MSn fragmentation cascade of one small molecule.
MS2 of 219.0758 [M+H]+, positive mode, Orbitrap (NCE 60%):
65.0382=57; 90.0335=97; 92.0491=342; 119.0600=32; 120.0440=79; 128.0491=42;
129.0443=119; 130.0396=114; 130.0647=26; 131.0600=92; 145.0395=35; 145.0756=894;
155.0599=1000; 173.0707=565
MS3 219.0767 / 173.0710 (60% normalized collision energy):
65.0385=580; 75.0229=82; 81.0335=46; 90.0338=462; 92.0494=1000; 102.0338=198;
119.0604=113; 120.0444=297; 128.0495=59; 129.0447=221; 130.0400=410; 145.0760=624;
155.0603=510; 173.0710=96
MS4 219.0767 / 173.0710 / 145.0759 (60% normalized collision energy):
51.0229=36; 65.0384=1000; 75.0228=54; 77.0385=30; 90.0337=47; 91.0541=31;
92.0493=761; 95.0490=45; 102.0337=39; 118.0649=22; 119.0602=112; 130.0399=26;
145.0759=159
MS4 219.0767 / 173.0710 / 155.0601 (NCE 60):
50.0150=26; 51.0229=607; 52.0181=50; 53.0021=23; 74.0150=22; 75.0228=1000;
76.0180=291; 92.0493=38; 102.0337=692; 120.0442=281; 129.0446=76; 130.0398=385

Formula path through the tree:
C11H11N2O3+, minus CH2O2 gives C10H9N2O+, minus CO gives C9H9N2+
C11H11N2O3+, minus CH2O2 gives C10H9N2O+, minus H2O gives C10H7N2+
Question: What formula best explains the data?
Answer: C11H10N2O3
Question: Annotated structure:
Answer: O=C(O)CCc1nc2ccccc2[nH]c1=O
